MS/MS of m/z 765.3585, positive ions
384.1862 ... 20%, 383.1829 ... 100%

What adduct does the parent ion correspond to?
[2M+H]+
Molecular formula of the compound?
C19H22N6O3
Which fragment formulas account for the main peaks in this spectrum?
383.1829 C19H23N6O3+
Instrument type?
Bruker timsTOF Pro 2
Energy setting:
20 eV
Collision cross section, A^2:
263.3
